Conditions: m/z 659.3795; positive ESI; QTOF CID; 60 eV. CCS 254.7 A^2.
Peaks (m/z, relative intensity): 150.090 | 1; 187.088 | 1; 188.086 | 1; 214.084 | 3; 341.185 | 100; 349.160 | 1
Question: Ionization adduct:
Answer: [2M+Na]+
Question: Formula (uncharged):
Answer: C18H26N2O3
Question: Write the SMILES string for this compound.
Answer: COCC(Cc1ccccc1)NC(=O)N1CCOCC1C1CC1
